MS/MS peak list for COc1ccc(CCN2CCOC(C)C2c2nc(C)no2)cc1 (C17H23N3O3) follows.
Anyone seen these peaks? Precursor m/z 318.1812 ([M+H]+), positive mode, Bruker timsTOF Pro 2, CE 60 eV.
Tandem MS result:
77.040 33 C6H5+
79.055 42 C6H7+
91.055 15 C7H7+
103.055 54 C8H7+
105.070 100 C8H9+
119.050 4 C8H7O+
120.058 28
135.081 73 C9H11O+
CCS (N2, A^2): 170.3
